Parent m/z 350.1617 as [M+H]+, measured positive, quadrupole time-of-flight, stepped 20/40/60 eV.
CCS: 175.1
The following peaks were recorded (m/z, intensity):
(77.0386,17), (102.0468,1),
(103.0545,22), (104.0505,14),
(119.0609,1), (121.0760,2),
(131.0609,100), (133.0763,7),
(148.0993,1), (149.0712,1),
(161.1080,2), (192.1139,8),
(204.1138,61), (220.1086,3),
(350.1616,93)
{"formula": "C19H19N5O2", "smiles": "N1(c2cccc(NC(=O)Cn3ncc4ccccc43)c2)CCCNC1=O"}
